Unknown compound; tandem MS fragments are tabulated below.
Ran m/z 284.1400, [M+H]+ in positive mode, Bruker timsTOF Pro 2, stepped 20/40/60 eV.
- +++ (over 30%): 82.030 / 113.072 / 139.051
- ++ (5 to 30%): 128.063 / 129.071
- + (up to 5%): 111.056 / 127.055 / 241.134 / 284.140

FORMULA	C16H17N3O2
SMILES	CN(Cc1ccon1)C(=O)NC1C2Cc3ccccc3C21
NAME	rac-3-[(1R,1aS,6aS)-1H,1aH,6H,6aH-cyclopropa[a]inden-1-yl]-1-methyl-1-[(1,2-oxazol-3-yl)methyl]urea
